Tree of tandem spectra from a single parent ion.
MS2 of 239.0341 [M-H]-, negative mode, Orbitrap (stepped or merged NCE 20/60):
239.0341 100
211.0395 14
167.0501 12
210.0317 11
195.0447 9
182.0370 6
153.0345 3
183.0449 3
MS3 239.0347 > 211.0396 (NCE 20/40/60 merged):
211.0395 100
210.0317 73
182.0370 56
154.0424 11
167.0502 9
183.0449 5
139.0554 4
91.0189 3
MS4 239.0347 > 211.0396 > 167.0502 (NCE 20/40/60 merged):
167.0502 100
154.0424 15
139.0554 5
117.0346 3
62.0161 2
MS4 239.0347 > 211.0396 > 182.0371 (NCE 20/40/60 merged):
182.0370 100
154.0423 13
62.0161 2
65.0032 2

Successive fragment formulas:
C14H7O4- -(CO)-> C13H7O3- -(CO2)-> C12H7O-
C14H7O4- -(CO)-> C13H7O3- -(CHO)-> C12H6O2-
FORMULA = C14H8O4
CLASS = Anthracenes / Anthraquinones
SMILES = O=C1c2ccc(O)cc2C(=O)c2ccc(O)cc21
NAME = 2,6-Dihydroxyanthraquinone
